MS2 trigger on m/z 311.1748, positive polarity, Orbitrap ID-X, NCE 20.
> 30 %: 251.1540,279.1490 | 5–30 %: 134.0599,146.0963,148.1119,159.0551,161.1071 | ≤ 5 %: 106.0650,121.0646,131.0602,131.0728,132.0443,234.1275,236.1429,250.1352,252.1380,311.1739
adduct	[M+H]+
neutral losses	CH4O (methanol) to 279.1490
formula	C19H22N2O2
smiles	c1cccc(C(OC)C(=O)NN=Cc2ccc(C)c(C)c2C)c1
